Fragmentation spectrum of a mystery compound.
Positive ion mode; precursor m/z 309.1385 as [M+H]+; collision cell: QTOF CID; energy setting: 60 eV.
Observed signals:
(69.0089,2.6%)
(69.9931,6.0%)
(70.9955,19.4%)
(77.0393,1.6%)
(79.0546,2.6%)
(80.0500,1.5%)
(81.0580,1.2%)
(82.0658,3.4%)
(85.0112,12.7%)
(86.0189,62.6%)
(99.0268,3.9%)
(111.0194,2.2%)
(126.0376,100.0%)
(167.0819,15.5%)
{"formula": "C14H20N4O2S", "smiles": "Cc1nc(CNC(=O)Nc2cc(C(C)(C)C)on2)sc1C"}
